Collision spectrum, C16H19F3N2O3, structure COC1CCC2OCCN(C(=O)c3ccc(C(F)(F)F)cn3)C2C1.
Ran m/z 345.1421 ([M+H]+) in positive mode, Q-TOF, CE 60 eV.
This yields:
m/z & rel_int & assignment \\
146.022 & 999 & C6H3F3N+ \\
173.033 & 422 & C7H4F3N2+ \\
126.015 & 94 & C6H2F2N+ \\
77.039 & 36 & C6H5+ \\
79.055 & 31 & C6H7+ \\
174.016 & 29 & C7H3F3NO+ \\
110.096 & 21 & C7H12N+ \\
CCS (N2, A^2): 174.1
